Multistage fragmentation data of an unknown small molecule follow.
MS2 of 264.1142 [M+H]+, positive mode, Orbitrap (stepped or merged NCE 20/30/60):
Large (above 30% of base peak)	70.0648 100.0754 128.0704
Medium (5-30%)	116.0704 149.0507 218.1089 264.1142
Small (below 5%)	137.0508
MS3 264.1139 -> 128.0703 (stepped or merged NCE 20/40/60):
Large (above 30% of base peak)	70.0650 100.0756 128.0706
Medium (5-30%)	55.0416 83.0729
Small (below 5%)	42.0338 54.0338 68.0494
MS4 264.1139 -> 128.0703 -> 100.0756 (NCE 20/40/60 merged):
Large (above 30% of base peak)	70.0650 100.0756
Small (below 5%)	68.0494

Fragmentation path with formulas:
C13H15FN3O2+ -(C7H5FN2)-> C6H10NO2+ -(CO)-> C5H10NO+
FORMULA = C13H14FN3O2
SMILES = O=C(O)C1CCCN1Cc1nc2c(F)cccc2[nH]1
